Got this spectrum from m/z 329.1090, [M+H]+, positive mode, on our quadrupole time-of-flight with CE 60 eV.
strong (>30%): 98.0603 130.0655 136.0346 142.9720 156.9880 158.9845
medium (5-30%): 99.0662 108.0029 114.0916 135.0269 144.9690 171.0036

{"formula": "C15H21ClN2O2S", "smiles": "O=C(CCSc1ccccc1Cl)NCCN1CCOCC1", "name": "3-[(2-chlorophenyl)sulfanyl]-N-[2-(morpholin-4-yl)ethyl]propanamide"}
